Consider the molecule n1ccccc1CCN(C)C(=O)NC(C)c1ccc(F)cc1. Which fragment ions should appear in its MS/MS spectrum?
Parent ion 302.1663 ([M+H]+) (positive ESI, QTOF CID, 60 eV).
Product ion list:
m/z	Rel. Int.
77.038	20
78.034	17
94.065	100
103.054	43
106.065	48
123.061	13
Collision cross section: 168.2
